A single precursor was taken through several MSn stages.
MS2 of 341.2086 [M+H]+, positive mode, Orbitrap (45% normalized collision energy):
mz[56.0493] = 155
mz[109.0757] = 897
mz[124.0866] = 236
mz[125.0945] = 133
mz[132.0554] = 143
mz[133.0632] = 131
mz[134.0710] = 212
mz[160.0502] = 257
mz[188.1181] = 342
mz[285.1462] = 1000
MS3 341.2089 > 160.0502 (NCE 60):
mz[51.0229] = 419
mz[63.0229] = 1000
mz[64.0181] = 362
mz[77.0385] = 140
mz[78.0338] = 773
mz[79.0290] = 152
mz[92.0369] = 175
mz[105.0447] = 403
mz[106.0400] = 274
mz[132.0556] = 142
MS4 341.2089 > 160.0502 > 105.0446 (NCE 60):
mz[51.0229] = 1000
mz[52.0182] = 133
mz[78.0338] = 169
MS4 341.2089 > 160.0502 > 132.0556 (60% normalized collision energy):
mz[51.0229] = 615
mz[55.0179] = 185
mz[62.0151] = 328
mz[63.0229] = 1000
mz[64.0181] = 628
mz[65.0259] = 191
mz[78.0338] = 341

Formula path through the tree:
C18H25N6O+ -(C10H19N3)-> C8H6N3O+ -(C2HNO)-> C6H5N2+
C18H25N6O+ -(C10H19N3)-> C8H6N3O+ -(CO)-> C7H6N3+
{"formula": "C18H24N6O", "name": "1-(butan-2-yl)-6-methyl-N-(1,3,5-trimethyl-1H-pyrazol-4-yl)-1H-pyrazolo[3,4-b]pyridine-4-carboxamide", "smiles": "c1(C)c(NC(=O)c2cc(C)nc3c2cnn3C(C)CC)c(C)nn1C"}
